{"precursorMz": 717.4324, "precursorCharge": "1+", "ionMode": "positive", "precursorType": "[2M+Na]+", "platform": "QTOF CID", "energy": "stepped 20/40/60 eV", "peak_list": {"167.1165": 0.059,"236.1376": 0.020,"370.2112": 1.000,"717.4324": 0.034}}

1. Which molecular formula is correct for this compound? C19H29N3O3
2. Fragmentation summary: 370.2112 C19H29N3NaO3+; 167.1165 C7H16N2NaO+
3. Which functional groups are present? amide, methoxy, urea, benzene ring
4. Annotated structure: COc1cccc(C2CC(NC(=O)N(CCNC(C)=O)C(C)C)C2)c1
